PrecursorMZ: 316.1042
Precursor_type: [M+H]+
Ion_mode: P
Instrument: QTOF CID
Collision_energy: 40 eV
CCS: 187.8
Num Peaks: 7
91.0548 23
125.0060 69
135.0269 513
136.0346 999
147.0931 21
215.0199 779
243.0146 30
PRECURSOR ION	C14H22NO3S2+
FORMULA	C14H21NO3S2
RDBE	5
GROUPS	amide; sulfone; thioether; benzene ring
SMILES	CC(Sc1ccc(S(C)(=O)=O)cc1)C(=O)NC(C)(C)C
